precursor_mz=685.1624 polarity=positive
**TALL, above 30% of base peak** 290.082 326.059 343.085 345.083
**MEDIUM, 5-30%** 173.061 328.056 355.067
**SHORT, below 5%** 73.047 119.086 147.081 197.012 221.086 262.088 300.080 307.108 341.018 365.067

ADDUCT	[2M+H]+
FORMULA	C18H15ClN2O3
FRAGMENTS	343.085 C18H16ClN2O3+; 326.059 C18H13ClNO3+; 173.061 C11H9O2+; 147.081 C10H11O+
GROUPS	amide, benzene ring, furan, aryl chloride
SMILES	Cc1c(C(=O)Nc2cc(C(N)=O)ccc2Cl)oc2c(C)cccc12
INSTRUMENT	Bruker timsTOF Pro 2
COLLISION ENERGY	20/40/60 eV combined
CCS	241.8
